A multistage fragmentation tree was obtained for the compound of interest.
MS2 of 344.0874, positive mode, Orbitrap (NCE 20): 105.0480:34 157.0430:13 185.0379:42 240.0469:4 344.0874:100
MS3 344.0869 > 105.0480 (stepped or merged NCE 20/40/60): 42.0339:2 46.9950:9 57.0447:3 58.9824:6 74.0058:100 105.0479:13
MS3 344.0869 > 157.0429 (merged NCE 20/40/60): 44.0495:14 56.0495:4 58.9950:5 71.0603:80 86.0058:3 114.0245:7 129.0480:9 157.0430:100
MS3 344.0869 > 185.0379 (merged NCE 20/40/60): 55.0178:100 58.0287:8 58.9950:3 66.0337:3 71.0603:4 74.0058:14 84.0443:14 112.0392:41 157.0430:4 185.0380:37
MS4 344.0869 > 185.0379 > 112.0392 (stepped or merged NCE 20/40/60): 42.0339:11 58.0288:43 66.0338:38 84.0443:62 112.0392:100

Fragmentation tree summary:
C14H16F2N3O3S+ -(C11H7F2NO3)-> C3H9N2S+
C14H16F2N3O3S+ -(C8H7F2NO2)-> C6H9N2OS+
C14H16F2N3O3S+ -(C7H7F2NO)-> C7H9N2O2S+ -(C2H3NS)-> C5H6NO2+
By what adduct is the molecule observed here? [M+H]+. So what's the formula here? C14H15F2N3O3S. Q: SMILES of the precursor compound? CN=C1SC(CC(=O)Nc2ccc(OC(F)F)cc2)C(=O)N1C.
